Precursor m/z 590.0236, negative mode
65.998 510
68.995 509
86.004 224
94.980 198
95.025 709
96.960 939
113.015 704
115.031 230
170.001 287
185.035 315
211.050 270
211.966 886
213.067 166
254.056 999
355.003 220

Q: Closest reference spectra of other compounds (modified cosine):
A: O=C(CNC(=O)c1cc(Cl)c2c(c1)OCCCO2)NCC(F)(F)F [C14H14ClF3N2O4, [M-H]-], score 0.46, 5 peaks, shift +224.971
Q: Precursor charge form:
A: [M+Cl]-
Q: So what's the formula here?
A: C22H17Cl2F6N3O3
Q: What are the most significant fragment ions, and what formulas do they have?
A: 213.067 C12H9N2O2-; 115.031 C4H4FN2O-; 95.025 C4H3N2O-; 68.995 CF3-; 65.998 C3NO-
Q: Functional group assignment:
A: amide, benzene ring, trifluoromethyl, aryl chloride
Q: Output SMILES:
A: Cc1cc(C2=NOC(c3cc(Cl)cc(Cl)c3)(C(F)(F)F)C2)ccc1C(=O)NCC(=O)NCC(F)(F)F
Q: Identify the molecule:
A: Fluralaner
Q: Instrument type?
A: Orbitrap ID-X
Q: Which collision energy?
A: 60% (normalized)
